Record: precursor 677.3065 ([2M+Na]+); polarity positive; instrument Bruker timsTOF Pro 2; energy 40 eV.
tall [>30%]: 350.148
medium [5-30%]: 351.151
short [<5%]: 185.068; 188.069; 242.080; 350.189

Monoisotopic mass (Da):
327.1583
Empirical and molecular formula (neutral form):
C18H21N3O3
Output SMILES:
COCc1cccc(C(=O)NCCC(=O)Nc2ccc(C)cn2)c1
